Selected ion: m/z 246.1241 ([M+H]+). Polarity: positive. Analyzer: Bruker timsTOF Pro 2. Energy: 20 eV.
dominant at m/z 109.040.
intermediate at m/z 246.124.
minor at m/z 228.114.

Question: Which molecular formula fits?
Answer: C13H15N3O2
Question: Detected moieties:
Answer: amide; benzene ring; pyrazole
Question: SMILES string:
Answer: CCOc1cccc(NC(=O)c2cc(C)n[nH]2)c1
Question: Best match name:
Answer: N-(3-ethoxyphenyl)-3-methyl-1H-pyrazole-5-carboxamide
